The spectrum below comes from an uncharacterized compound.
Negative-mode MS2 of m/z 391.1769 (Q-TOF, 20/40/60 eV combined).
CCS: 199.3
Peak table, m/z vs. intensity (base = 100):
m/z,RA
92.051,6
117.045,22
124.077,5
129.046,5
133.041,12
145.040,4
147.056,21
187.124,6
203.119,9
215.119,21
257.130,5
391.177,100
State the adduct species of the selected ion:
[M-H]-
Monoisotopic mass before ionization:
392.1848
What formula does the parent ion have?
C22H23N4O3-
Which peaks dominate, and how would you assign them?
257.130 C15H17N2O2-; 215.119 C13H15N2O-; 203.119 C12H15N2O-; 187.124 C12H15N2-; 147.056 C8H7N2O-; 133.041 C7H5N2O-; 117.045 C7H5N2-; 92.051 C6H6N-
m/z 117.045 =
C7H5N2-
What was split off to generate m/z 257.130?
C7H6N2O
Chemical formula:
C22H24N4O3
What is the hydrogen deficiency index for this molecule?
13
Present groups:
amide; lactam; tertiary amine; benzene ring; piperidine
Enter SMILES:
O=C1CN(C(=O)CN2CCCC(C(=O)Nc3ccccc3)C2)c2ccccc2N1
State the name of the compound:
1-[2-oxo-2-(3-oxo-1,2,3,4-tetrahydroquinoxalin-1-yl)ethyl]-N-phenylpiperidine-3-carboxamide
